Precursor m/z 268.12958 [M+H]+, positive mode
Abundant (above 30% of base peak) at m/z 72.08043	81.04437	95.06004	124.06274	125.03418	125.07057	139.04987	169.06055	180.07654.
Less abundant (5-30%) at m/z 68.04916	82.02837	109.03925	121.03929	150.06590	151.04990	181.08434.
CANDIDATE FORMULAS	C12H23ClFNS (-0.3 ppm), C12H17N3O4 (+1.5 ppm), C13H13N7 (-3.5 ppm); 8 CHNOPSFCl formulas within 5 ppm
FORMULA	C12H17N3O4
GROUPS	carboxylic acid, amide, imidazole
SMILES	CCCN(CC(=O)O)C(=O)c1cnc2n1CCOC2
INSTRUMENT	Orbitrap ID-X
COLLISION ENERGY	NCE 60%
